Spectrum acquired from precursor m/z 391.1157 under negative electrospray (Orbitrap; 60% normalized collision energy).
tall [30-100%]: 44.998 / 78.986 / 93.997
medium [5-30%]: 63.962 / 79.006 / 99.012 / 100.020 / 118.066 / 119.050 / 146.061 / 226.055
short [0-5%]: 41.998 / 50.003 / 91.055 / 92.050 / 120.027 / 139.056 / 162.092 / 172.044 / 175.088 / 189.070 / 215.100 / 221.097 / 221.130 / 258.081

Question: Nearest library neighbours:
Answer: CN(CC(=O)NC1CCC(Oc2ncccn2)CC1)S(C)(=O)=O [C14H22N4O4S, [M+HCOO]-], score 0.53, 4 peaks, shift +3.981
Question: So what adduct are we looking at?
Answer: [M+HCOO]-
Question: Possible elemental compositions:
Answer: C12H21F3N2O4S (+0.2 ppm), C23H16F2O (+1.7 ppm), C23H19FS (-4.8 ppm), C17H18F4O3 (-4.9 ppm); 45 CHNOPSFCl formulas within 5 ppm
Question: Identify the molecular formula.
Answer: C12H21F3N2O4S
Question: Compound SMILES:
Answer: C(CC(=O)NCC1(OC)CCN(S(C)(=O)=O)CC1)C(F)(F)F
